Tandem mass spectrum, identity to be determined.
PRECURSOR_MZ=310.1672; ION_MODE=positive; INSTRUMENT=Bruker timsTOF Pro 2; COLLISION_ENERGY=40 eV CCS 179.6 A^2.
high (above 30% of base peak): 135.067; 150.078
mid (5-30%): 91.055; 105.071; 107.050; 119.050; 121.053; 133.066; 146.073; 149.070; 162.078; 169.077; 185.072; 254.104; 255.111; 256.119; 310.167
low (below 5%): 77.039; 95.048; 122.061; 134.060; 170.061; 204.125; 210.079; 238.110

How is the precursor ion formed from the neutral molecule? [M+H]+. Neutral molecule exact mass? 309.1590. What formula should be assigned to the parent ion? C17H20N5O+. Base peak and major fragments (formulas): 254.104 C13H12N5O+, 162.078 C7H8N5+, 150.078 C6H8N5+, 135.067 C6H7N4+, 133.066 C9H9O+, 121.053 C5H5N4+, 107.050 C7H7O+, 91.055 C7H7+. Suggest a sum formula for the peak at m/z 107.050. C7H7O+. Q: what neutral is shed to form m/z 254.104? C4H8. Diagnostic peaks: 91.055 = benzyl/tropylium. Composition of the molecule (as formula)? C17H19N5O. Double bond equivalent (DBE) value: 11. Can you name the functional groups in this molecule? aniline nitrogen, benzene ring. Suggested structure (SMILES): Cc1nc2ccc(NCc3ccccc3OCC3CC3)nn2n1. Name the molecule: N-{[2-(cyclopropylmethoxy)phenyl]methyl}-2-methyl-[1,2,4]triazolo[1,5-b]pyridazin-6-amine.
